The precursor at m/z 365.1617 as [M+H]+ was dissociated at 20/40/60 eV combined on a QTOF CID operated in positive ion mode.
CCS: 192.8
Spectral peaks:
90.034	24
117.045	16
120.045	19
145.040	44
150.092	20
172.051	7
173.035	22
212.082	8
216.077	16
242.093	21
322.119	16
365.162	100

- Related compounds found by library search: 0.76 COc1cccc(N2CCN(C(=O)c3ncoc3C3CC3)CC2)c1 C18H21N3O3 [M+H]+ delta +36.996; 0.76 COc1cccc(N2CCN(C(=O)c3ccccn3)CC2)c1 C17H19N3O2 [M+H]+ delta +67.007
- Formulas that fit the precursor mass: C20H20N4O3 (+2.4 ppm), C15H21ClN8O (+4.8 ppm), C16H26ClFN2O4 (-5.7 ppm), C13H25N4O6P (+8.9 ppm); 81 CHNOPSFCl formulas within 10 ppm
- Anyone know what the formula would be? C20H20N4O3
- Assign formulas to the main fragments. 173.035 C9H5N2O2+, 145.040 C8H5N2O+, 90.034 C6H4N+
- Tentative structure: COc1ccccc1N1CCN(C(=O)c2n[nH]c(=O)c3ccccc23)CC1
